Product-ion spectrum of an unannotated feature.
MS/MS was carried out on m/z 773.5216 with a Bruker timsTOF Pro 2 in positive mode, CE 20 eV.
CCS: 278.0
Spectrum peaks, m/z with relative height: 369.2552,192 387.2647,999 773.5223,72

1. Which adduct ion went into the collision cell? [2M+H]+
2. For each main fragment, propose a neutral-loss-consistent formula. 387.2647 C23H35N2O3+; 369.2552 C23H33N2O2+
3. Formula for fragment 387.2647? C23H35N2O3+
4. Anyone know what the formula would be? C23H34N2O3
5. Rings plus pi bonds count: 8
6. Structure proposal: O=C1CCCN1Cc1cccc(C(=O)NCC2(O)CCC(C(C)(C)C)CC2)c1
